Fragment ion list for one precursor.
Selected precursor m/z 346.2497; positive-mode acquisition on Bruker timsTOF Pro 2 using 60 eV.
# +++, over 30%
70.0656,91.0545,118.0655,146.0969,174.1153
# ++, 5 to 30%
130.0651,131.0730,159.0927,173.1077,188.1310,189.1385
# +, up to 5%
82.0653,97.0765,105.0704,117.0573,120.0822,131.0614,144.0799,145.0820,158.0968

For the [M+H]+ case the neutral comes to 346.2497 - 1.0073 = 345.2424 Da.
With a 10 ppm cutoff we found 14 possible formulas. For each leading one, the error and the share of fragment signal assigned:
C20H31N3O2 +2.3 ppm, 99%
C13H28FN9O +6.8 ppm, 48%
C25H31N -9.3 ppm, 79%
Discriminating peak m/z 174.1153: C20H31N3O2 explains as C11H14N2+; C25H31N has no candidate.
The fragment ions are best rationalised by C20H31N3O2 (delta +2.3 ppm, RDBE 7).
Given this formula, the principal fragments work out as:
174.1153 C11H14N2+, loss of C9H18NO2
146.0969 C10H12N+, loss of C10H20N2O2
118.0655 C8H8N+, loss of C12H24N2O2
91.0545 C7H7+, loss of C13H25N3O2
70.0656 C4H8N+, loss of C16H24N2O2
What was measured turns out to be O(C)C1CCN(C(=O)CCN2CCN(c3cccc(C)c3)CC2)CC1, i.e. C20H31N3O2.
